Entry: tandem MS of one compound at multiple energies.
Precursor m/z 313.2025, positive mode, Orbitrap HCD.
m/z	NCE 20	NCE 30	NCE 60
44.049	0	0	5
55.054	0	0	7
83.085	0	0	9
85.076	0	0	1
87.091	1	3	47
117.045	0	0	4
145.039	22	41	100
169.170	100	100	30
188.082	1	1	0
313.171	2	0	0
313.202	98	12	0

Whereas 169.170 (C10H21N2+) is the most intense fragment under gentle conditions, 145.039 (C8H5N2O+) prevails under harsh ones.
Precursor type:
[M+H]+
Determine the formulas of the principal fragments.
169.170 C10H21N2+; 145.039 C8H5N2O+; 87.091 C4H11N2+
Neutral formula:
C18H24N4O
2D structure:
O=C(c1c[nH]c2ncccc12)N1CCN(C2CCCCC2)CC1
What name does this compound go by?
1-CYCLOHEXYL-4-{1H-PYRROLO[2,3-B]PYRIDINE-3-CARBONYL}PIPERAZINE
